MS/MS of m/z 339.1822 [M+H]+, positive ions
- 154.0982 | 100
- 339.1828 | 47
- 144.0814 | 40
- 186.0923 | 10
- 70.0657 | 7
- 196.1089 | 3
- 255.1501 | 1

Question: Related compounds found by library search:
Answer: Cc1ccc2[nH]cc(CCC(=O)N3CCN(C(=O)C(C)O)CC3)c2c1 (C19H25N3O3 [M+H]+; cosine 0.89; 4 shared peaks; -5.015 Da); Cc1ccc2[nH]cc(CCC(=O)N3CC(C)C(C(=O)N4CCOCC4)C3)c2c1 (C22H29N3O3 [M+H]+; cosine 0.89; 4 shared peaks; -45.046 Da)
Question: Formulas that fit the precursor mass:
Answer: C19H22N4O2 (+1.9 ppm), C13H24F2N4O4 (-4.8 ppm), C11H27ClN8S (-5.5 ppm); 39 CHNOPSFCl formulas within 10 ppm
Question: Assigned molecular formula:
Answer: C19H22N4O2
Question: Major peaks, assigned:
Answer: 186.0923 C12H12NO+; 154.0982 C7H12N3O+; 144.0814 C10H10N+
Question: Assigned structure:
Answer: Cc1nc(C2CCCN2C(=O)CCc2c[nH]c3c(C)cccc23)no1
Question: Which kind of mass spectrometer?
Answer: Bruker timsTOF Pro 2
Question: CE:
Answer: 20 eV
Question: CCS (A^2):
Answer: 174.2
